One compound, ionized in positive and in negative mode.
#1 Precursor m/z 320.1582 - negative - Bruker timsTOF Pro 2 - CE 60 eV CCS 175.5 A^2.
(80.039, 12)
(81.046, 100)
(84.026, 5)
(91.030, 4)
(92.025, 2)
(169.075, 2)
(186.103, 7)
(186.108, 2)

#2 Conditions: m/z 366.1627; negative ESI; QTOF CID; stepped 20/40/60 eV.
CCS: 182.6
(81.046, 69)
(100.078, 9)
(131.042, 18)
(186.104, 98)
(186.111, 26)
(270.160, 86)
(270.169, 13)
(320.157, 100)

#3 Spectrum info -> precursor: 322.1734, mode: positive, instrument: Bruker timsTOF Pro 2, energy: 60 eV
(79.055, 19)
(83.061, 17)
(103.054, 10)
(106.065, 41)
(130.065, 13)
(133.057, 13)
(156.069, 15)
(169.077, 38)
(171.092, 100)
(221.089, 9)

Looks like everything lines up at 321.1655 from 320.1582 as [M-H]-; 321.1645 from 366.1627 as [M+HCOO]-; 321.1661 from 322.1734 as [M+H]+ neutral.
{"formula": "C17H21F2N3O", "fragments": "from the [M+H]+ precursor, 171.092 C11H11N2+; 169.077 C11H9N2+; 106.065 C7H8N+; 83.061 C4H7N2+; 79.055 C6H7+", "smiles": "c1cccc(C(Cc2nccn2C(F)F)NC(=O)CCCC)c1"}
